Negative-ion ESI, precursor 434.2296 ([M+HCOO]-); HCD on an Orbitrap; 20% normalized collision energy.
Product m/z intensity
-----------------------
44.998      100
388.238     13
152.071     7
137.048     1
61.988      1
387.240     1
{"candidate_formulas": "C21H31N3O4 (-0.2 ppm), C13H33ClFN7O3 (-0.9 ppm), C21H37ClFNS (-1.4 ppm), C16H34F3N3O2S (-2.5 ppm), C14H28FN9O3 (+3.8 ppm); 25 CHNOPSFCl formulas within 5 ppm", "formula": "C21H31N3O4", "precursor_ion": "C22H32N3O6-", "fragments": "152.071 C8H10NO2-", "smiles": "COc1cccc(NC(=O)NC2CC3CCC(C2)N3C2CCOCC2)c1OC"}
